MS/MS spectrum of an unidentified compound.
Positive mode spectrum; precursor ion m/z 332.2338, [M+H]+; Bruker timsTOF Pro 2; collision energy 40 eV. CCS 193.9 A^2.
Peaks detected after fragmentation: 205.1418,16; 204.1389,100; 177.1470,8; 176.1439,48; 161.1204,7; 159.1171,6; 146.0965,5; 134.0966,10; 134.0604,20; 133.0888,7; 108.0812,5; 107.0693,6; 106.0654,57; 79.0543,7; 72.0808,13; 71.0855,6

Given [M+H]+, one obtains M = 332.2338 - 1.0073 = 331.2265 Da.
Exam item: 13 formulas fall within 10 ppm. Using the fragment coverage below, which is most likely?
C19H29N3O2 +1.6 ppm, 95%
C12H26FN9O +6.3 ppm, 84%
C15H25N9 +9.8 ppm, 53%
Since C19H29N3O2 explains more fragment intensity than any rival, it was chosen (+1.6 ppm, RDBE 7).
Top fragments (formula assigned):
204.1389 C13H18NO+, loss of C6H12N2O
176.1439 C12H18N+, loss of C7H12N2O2
134.0966 C9H12N+, loss of C10H18N2O2
134.0604 C8H8NO+, loss of C11H22N2O
133.0888 C9H11N+, loss of C10H19N2O2
106.0654 C7H8N+, loss of C12H22N2O2
72.0808 C4H10N+, loss of C15H20N2O2
Putative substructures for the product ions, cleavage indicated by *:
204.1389 *C(=O)c1cccc(NC(C)C(C)C)c1C
176.1439 *c1cccc(NC(C)C(C)C)c1C
134.0966 *c1cccc(NC(*)C)c1C
133.0888 *c1cccc(NC(*)C)c1C
Final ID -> Cc1c(NC(C)C(C)C)cccc1C(=O)NCC(=O)N1CCCC1 | C19H29N3O2
